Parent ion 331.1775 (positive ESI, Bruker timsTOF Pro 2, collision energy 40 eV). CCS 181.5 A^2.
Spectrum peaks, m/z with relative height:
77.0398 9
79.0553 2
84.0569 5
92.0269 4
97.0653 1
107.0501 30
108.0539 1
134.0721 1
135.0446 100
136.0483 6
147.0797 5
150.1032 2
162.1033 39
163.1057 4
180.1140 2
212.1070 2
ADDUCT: [M+H]+
FORMULA: C17H22N4O3
SMILES: COc1cccc(C(=O)NCC2CC(c3nncn3C)CC2O)c1
